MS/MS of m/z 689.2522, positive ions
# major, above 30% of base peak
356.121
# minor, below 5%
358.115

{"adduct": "[2M+Na]+", "formula": "C17H20FN3OS", "instrument": "Bruker timsTOF Pro 2", "collision_energy": "20 eV", "ccs": "230.4"}
